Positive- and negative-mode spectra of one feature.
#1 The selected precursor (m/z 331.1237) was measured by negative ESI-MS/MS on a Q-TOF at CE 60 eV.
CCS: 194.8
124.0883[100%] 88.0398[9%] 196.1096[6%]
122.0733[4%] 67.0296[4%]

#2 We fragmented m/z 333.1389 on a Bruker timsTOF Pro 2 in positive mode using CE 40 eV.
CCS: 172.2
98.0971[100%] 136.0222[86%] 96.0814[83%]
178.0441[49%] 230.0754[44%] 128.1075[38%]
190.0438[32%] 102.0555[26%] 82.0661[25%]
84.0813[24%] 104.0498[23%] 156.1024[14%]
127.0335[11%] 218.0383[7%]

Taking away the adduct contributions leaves 332.1310 from 331.1237 as [M-H]-, 332.1316 from 333.1389 as [M+H]+.
formula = C16H20N4O2S
fragments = from the [M-H]- precursor, 88.0398 C3H6NO2-
smiles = COCC(=O)N1CCC(Nc2nc(-c3ccccc3)ns2)CC1
